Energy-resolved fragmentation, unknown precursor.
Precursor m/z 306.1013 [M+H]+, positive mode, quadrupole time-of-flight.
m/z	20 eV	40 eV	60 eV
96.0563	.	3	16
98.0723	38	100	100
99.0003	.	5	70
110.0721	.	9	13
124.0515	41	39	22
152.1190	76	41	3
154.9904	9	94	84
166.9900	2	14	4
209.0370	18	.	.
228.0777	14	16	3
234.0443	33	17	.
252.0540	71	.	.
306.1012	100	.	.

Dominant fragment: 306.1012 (C15H17ClN3O2+) at low energy, 98.0723 (C4H8N3+) at high energy.
fragments: 252.0540 C11H11ClN3O2+; 234.0443 C11H9ClN3O+; 209.0370 C11H10ClO2+; 166.9900 C8H4ClO2+; 154.9904 C7H4ClO2+; 99.0003 C5H4Cl+; 98.0723 C4H8N3+; 96.0563 C4H6N3+
formula: C15H16ClN3O2
smiles: Cn1ccnc1NC(=O)c1c(Cl)cccc1OCC1CC1
